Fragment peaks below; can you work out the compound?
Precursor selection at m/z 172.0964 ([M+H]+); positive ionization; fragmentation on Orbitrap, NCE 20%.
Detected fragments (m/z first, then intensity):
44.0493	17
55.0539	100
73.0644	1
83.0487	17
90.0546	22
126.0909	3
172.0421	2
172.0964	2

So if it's [M+H]+, the molecule itself is 172.0964 - 1.0073 = 171.0891 Da.
Just C8H13NO3 matches inside 5 ppm; mass error -2.5 ppm, RDBE 3.
Annotated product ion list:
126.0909 C7H12NO+, loss of formic acid (or H2O + CO) (CH2O2)
90.0546 C3H8NO2+, loss of C5H6O
83.0487 C5H7O+, loss of C3H7NO2
55.0539 C4H7+, loss of C4H7NO3
44.0493 C2H6N+, loss of C6H8O3
Matched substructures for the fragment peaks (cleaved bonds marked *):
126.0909 *C(C)NC(=O)C1CCC1
90.0546 *NC(C)C(=O)O
83.0487 *C(=O)C1CCC1
55.0539 *C1CCC1
All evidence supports C8H13NO3 with the connectivity CC(NC(=O)C1CCC1)C(=O)O.
